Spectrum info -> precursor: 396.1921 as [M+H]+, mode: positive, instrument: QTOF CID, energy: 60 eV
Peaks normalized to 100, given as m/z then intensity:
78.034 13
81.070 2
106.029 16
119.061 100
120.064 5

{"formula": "C22H25N3O4", "smiles": "CN(C(=O)c1ccncc1)c1ccc(CNC(=O)C2CCC(C(=O)O)CC2)cc1"}
